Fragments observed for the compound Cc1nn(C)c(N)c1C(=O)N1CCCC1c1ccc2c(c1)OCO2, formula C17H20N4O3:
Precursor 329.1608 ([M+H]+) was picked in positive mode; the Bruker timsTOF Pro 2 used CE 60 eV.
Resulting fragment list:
Masse 81.0453, Int. 4; Masse 82.0660, Int. 3; Masse 91.0550, Int. 22; Masse 93.0455, Int. 3; Masse 95.0607, Int. 4; Masse 97.0639, Int. 5; Masse 110.0717, Int. 4; Masse 111.0568, Int. 6; Masse 111.0797, Int. 17; Masse 112.0873, Int. 10; Masse 115.0548, Int. 54; Masse 117.0706, Int. 54; Masse 123.0437, Int. 7; Masse 127.0549, Int. 8; Masse 138.0667, Int. 100; Masse 145.0652, Int. 5
Ion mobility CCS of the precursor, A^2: 172.0
